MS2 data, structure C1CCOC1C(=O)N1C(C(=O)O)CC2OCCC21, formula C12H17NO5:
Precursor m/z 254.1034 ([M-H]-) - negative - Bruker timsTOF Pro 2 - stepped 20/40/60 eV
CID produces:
{"data": {"254.103": [100, "C12H16NO5-"], "210.113": [28, "C11H16NO3-"], "192.103": [22, "C11H14NO2-"], "182.082": [11, "C9H12NO3-"], "180.103": [16, "C10H14NO2-"], "162.092": [8, "C10H12NO-"], "156.066": [7, "C7H10NO3-"], "152.071": [2, "C8H10NO2-"], "150.092": [3, "C9H12NO-"], "144.082": [4, "C10H10N-"], "132.082": [15, "C9H10N-"], "84.045": [3, "C4H6NO-"]}}
Ion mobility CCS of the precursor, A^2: 178.7
